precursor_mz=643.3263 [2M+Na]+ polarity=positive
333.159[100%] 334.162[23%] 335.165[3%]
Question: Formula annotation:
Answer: C19H22N2O2
Question: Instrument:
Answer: Bruker timsTOF Pro 2
Question: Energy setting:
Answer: 40 eV
Question: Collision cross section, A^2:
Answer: 276.5
